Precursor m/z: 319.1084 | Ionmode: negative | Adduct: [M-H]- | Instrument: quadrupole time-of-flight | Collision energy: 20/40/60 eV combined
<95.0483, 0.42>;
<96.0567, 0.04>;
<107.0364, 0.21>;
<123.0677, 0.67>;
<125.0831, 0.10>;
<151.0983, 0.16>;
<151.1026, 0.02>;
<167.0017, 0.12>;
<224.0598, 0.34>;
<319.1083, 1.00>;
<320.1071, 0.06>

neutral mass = 320.1152
precursor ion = C14H16ClN6O-
fragments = 224.0598 C10H11ClN3O-, 167.0017 C7H4ClN2O-, 151.0983 C7H11N4-, 125.0831 C5H9N4-, 123.0677 C5H7N4-, 107.0364 C4H3N4-, 96.0567 C4H6N3-
formula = C14H17ClN6O
groups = amide; tertiary amine; pyridine; aryl chloride
smiles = Cc1nnc2n1CC(C(=O)NCc1ccc(Cl)cn1)N(C)C2
